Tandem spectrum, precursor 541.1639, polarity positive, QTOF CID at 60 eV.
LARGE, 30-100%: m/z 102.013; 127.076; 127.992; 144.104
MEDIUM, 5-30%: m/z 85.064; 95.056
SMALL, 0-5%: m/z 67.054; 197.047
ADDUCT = [2M+H]+
FORMULA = C10H14N4O3S
SMILES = COC(=O)CC1(NC(=O)Nc2nncs2)CCC1
